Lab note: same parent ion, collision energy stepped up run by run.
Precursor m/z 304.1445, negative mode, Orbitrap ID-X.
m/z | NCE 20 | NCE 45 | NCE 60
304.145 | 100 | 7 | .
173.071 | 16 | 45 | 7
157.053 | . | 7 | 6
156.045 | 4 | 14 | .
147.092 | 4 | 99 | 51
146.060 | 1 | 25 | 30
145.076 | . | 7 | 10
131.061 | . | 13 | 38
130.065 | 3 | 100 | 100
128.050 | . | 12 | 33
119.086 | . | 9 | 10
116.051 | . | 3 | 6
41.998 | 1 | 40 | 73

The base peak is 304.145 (C19H18N3O-) when the collision energy is low and 130.065 (C9H8N-) when it is high.
adduct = [M-H]-
formula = C19H19N3O
smiles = Cc1ccc(C=NNC(=O)Cc2c[nH]c3ccccc23)c(C)c1
